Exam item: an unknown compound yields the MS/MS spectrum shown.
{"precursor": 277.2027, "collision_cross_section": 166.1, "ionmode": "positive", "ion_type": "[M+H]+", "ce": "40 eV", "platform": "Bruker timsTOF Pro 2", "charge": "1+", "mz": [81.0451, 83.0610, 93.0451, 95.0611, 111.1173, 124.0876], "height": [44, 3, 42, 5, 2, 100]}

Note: [M+H]+ assumed; M = 277.2027 - 1.0073 = 276.1954 Da.
Candidate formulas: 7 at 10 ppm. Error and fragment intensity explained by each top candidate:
C15H24N4O +1.5 ppm, 100%
C12H25FN4O2 -2.6 ppm, 56%
C8H21FN10 +7.1 ppm, 79%
Top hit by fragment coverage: C15H24N4O [+1.5 ppm, RDBE 6]
Major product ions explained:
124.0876 C6H10N3+, loss of C9H15NO
95.0611 C5H7N2+, loss of C10H18N2O
93.0451 C5H5N2+, loss of C10H20N2O
81.0451 C4H5N2+, loss of C11H20N2O
Substructures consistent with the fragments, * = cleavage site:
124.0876 *N(C)Cc1cnccn1
95.0611 *Cc1cnccn1
93.0451 *Cc1cnccn1
81.0451 *c1cnccn1
Best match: CC1CCCC(C)C1NC(=O)N(C)Cc1cnccn1 [C15H24N4O]
